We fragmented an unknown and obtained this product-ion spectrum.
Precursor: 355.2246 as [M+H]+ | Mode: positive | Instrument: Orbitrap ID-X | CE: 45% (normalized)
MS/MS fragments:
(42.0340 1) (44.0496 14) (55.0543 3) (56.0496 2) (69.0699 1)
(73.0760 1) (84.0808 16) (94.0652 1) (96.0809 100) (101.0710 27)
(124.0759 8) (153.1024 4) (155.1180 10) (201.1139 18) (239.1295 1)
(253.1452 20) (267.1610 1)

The [M+H]+ assignment implies a neutral mass of 355.2246 - 1.0073 = 354.2173 Da.
Tolerance 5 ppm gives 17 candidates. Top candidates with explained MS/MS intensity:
C19H26N6O +1.5 ppm, 100%
C16H27FN6O2 -1.8 ppm, 83%
C11H30N8O3S +3.3 ppm, 86%
The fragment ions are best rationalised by C19H26N6O (delta +1.5 ppm, RDBE 10).
Fragment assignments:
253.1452 C15H17N4+, loss of C4H10N2O
201.1139 C11H13N4+, loss of C8H14N2O
155.1180 C8H15N2O+, loss of C11H12N4
153.1024 C8H13N2O+, loss of C11H14N4
124.0759 C7H10NO+, loss of C12H17N5
101.0710 C4H9N2O+, loss of C15H18N4
96.0809 C6H10N+, loss of C13H17N5O
84.0808 C5H10N+, loss of C14H17N5O; tetrahydropyridinium (piperidine type)
44.0496 C2H6N+, loss of C17H21N5O
Each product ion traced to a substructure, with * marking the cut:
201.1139 *Nc1cc(CC)nc(-c2ccncc2)n1
155.1180 *C1CCN(CC(=O)NC)CC1
153.1024 *C1CCN(CC(=O)NC)CC1
124.0759 *C(=O)CN1CCC(*)CC1
Assigned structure CCc1cc(NC2CCN(CC(=O)NC)CC2)nc(-c2ccncc2)n1; molecular formula C19H26N6O.
